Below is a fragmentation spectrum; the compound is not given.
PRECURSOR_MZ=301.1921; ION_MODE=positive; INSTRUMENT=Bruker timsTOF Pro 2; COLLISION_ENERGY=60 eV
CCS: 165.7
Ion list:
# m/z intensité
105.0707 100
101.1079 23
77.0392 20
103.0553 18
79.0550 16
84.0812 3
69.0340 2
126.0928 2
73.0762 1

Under [M+H]+, neutral M equals 301.1921 - 1.0073 = 300.1848 Da.
19 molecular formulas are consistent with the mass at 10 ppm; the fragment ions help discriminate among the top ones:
C11H24N8S +1.2 ppm, 100%
C18H24N2O2 +3.5 ppm, 100%
C13H25ClN6 +6.3 ppm, 90%
C13H22F2N6 -8.6 ppm, 100%
C11H21FN8O +8.6 ppm, 100%
Fragment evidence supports C18H24N2O2 and C11H24N8S equally; accepted formula C18H24N2O2 at +3.5 ppm with RDBE 8.
How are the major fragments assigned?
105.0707 C8H9+, loss of C10H16N2O2
103.0553 C8H7+, loss of C10H18N2O2
101.1079 C5H13N2+, loss of C13H12O2
79.0550 C6H7+, loss of C12H18N2O2
77.0392 C6H5+, loss of C12H20N2O2; phenyl
Fragment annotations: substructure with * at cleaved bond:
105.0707 *C(C)c1ccccc1
103.0553 *C(C)c1ccccc1
101.1079 *N1CCCN(*)CC1
79.0550 *c1ccccc1
It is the C18H24N2O2 compound drawn as CC(C(=O)N1CCCN(C(=O)C2CC2)CC1)c1ccccc1.
The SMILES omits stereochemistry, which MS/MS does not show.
